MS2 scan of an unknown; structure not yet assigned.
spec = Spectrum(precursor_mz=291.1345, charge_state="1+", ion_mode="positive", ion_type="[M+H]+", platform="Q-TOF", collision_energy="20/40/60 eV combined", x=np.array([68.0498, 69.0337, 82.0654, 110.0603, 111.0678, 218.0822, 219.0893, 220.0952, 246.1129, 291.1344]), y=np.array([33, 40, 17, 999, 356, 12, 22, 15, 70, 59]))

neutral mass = 290.1267
precursor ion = C15H19N2O4+
fragments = 246.1129 C14H16NO3+; 111.0678 C6H9NO+; 110.0603 C6H8NO+
neutral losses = CH3NO (formamide (or NH3 + CO)) to 246.1129
formula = C15H18N2O4
rdbe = 8
groups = amide; benzene ring
smiles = Cc1nc(COc2ccc(OC(C)C(N)=O)cc2)oc1C
